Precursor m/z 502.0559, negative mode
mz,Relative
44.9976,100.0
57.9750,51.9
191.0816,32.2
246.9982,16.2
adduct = [M+HCOO]-
neutral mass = 457.0578
candidate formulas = C18H17F2N3O5S2 (-0.2 ppm), C18H21Cl2F3NO3P (-2.5 ppm), C16H17ClN5O7P (+5.0 ppm); 175 CHNOPSFCl formulas within 5 ppm
formula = C18H17F2N3O5S2
rdbe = 11
groups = alcohol; methoxy; sulfonamide; benzene ring; aryl fluoride
smiles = COc1ccc(CN(c2ncns2)S(=O)(=O)c2cc(F)c(CO)cc2F)c(OC)c1
name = N-(2,4-Dimethoxybenzyl)-2,5-difluoro-4-(hydroxymethyl)-N-(1,2,4-thiadiazol-5-yl)benzenesulfonamide
instrument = Orbitrap ID-X
collision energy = NCE 60%
